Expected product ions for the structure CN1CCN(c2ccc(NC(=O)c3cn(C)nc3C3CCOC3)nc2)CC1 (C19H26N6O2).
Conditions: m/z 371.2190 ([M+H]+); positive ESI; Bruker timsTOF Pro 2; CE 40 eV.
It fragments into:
mz,intensity
92.051,15
123.056,9
123.093,24
133.077,81
151.088,100
161.072,8
179.082,34
353.210,31
Ion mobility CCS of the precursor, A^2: 194.0
